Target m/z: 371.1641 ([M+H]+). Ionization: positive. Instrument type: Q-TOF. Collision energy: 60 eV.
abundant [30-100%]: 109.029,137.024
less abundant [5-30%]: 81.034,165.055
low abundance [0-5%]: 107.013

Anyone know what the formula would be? C17H26N2O5S. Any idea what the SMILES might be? CCOc1ccc(OCC)c(C(=O)N2CCC(NS(C)(=O)=O)CC2)c1.
